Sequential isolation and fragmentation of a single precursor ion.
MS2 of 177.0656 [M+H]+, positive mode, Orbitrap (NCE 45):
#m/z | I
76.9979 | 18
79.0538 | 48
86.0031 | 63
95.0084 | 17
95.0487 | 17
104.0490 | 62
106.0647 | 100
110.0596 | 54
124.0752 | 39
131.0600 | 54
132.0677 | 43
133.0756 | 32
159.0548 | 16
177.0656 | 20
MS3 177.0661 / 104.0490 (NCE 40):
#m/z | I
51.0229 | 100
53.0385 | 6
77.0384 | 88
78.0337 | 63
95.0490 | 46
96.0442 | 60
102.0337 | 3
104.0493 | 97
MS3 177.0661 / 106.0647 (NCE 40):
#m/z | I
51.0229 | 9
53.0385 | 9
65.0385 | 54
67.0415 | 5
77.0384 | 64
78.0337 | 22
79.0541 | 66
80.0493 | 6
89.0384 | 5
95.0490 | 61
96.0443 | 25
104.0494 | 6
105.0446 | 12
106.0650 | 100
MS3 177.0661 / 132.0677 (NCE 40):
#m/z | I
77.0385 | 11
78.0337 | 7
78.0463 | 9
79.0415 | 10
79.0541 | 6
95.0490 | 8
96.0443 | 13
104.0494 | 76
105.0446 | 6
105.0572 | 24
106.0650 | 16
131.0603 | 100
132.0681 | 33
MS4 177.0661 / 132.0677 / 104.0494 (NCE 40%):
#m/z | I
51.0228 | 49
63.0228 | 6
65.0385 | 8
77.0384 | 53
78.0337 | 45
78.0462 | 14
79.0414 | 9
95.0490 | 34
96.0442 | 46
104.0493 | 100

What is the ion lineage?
C9H9N2O2+, minus CHO2 gives C8H8N2+, minus CH2N gives C7H6N+
1. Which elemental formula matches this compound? C9H8N2O2
2. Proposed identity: 4-Methylpyrazolo[1,5-a]pyridine-3-carboxylic acid
3. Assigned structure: Cc1cccn2ncc(C(=O)O)c12
